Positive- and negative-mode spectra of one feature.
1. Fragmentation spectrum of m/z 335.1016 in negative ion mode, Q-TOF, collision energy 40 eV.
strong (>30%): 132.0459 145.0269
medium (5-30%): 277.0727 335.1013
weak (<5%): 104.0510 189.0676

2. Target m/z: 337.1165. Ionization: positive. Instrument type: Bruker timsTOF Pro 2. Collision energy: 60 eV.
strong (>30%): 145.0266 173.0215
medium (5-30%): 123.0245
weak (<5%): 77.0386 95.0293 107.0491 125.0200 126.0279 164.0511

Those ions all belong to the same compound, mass 336.1089 from 335.1016 as [M-H]-, 336.1092 from 337.1165 as [M+H]+.
Formula: C17H15F3N2O2
Fragments: from the [M+H]+ precursor, 173.0215 C8H4F3O+, 145.0266 C7H4F3+, 126.0279 C7H4F2+
Smiles: CNC(=O)Cc1ccc(NC(=O)c2ccc(C(F)(F)F)cc2)cc1
